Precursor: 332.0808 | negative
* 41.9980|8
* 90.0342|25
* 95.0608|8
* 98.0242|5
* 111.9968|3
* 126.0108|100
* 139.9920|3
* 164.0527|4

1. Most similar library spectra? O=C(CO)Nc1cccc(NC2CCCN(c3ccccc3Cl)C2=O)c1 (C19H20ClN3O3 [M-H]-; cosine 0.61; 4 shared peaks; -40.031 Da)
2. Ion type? [M-H]-
3. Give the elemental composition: C16H16ClN3O3
4. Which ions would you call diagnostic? 41.9980 = cyanate
5. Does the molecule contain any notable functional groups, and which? amide, benzene ring, furan, aryl chloride
6. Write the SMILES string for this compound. CC(=NNC(=O)CCC(=O)Nc1ccccc1Cl)c1ccco1
7. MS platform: Orbitrap ID-X
8. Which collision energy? 60% (normalized)
